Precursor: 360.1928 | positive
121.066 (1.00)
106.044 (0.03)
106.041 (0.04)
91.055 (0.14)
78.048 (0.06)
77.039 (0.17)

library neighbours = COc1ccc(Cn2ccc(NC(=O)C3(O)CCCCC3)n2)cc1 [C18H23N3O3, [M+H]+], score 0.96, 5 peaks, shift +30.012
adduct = [M+H]+
formula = C19H25N3O4
precursor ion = C19H26N3O4+
diagnostic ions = 121.066 = methoxybenzyl, 91.055 = benzyl/tropylium, 77.039 = phenyl
name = rac-N-[(1R,2R)-2-hydroxy-4-[(1H-pyrazol-1-yl)methyl]cyclopentyl]-2-[(4-methoxyphenyl)methoxy]acetamide
smiles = COc1ccc(COCC(=O)NC2CC(Cn3cccn3)CC2O)cc1
instrument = Bruker timsTOF Pro 2
collision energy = 60 eV
ccs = 188.9
